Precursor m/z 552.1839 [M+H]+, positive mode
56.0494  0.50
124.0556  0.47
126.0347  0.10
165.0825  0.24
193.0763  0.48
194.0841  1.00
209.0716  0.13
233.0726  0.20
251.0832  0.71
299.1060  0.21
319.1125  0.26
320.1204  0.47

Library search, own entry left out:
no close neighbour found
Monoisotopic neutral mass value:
551.1769
Deduce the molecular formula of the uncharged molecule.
C31H23F2N5O3
Which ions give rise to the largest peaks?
233.0726 C12H10FN2O2+, 193.0763 C13H9N2+, 165.0825 C9H10FN2+
SMILES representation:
Cc1c(C(=O)Nc2ccc(Oc3ccnc4[nH]cc(-c5ccccc5)c34)c(F)c2)c(=O)n(-c2ccc(F)cc2)n1C
MS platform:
Orbitrap ID-X
CE:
NCE 60
